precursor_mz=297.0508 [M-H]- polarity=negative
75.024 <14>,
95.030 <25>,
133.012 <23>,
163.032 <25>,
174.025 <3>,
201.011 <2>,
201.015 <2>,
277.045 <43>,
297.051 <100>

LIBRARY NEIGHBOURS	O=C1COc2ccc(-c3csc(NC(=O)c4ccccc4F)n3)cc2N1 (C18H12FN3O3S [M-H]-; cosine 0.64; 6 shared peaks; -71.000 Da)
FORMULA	C16H11FN2OS
PRECURSOR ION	C16H10FN2OS-
FRAGMENTS	277.045 C16H9N2OS-, 95.030 C6H4F-, 75.024 C6H3-
SMILES	O=C(Nc1nc(-c2ccccc2)cs1)c1ccccc1F
INSTRUMENT	Bruker timsTOF Pro 2
COLLISION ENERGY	stepped 20/40/60 eV
CCS	170.3
